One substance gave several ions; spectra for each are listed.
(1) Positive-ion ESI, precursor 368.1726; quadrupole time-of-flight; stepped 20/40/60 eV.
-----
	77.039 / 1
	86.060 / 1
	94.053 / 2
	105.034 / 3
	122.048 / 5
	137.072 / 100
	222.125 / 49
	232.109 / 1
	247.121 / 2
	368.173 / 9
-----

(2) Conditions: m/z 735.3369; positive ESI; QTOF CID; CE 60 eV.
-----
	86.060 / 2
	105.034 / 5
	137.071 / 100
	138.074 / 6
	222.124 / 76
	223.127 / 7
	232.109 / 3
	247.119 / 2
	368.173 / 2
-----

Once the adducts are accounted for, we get 367.1653 from 368.1726 as [M+H]+, 367.1648 from 735.3369 as [2M+H]+.
- Proposed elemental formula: C19H21N5O3
- Which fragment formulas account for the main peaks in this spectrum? from the [2M+H]+ precursor, 232.109 C12H14N3O2+; 222.124 C11H16N3O2+; 137.071 C7H9N2O+
- Annotation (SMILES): CC(C)c1cc(C(=O)N2CCOCC2c2noc(-c3ccccc3)n2)n[nH]1
